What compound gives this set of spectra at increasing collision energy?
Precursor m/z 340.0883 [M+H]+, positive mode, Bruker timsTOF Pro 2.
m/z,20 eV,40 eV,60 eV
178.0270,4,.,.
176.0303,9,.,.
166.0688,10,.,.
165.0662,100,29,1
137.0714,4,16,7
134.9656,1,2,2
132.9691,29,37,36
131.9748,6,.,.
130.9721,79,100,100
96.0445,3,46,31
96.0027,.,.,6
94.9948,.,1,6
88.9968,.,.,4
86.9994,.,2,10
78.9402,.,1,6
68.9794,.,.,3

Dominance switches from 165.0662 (C8H9N2O2+) to 130.9721 (C5H4ClS+) across the collision energy range.
fragments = 165.0662 C8H9N2O2+, 137.0714 C7H9N2O+, 130.9721 C5H4ClS+, 96.0445 C5H6NO+
formula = C15H18ClN3O2S
smiles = CCN(Cc1ccc(Cl)s1)C(=O)Cc1c(C)nc(C)[nH]c1=O
